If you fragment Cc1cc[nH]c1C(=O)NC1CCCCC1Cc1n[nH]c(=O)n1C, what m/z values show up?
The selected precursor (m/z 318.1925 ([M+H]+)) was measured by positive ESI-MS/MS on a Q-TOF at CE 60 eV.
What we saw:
idx        mz         Relative
1          78.034     4
2          79.054     25
3          80.050     29
4          81.070     97
5          100.051    4
6          108.045    100
7          112.051    86
8          113.059    49
9          114.067    33
10         126.067    15
11         166.098    5
12         194.129    71
Ion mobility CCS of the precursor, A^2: 178.1
